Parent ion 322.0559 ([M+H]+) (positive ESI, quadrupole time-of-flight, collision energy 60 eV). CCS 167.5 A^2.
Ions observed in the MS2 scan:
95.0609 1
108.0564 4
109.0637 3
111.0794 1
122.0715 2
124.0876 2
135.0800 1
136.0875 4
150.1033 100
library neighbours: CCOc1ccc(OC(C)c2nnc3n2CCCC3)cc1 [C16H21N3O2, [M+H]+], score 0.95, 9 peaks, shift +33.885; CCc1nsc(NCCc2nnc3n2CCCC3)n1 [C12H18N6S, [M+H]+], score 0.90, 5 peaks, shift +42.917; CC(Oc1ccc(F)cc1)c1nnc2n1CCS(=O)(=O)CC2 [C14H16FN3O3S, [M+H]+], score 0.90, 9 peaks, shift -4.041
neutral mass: 321.0477
formula: C14H16BrN3O
smiles: C1CCCn2c1nnc2C(C)Oc1cccc(Br)c1
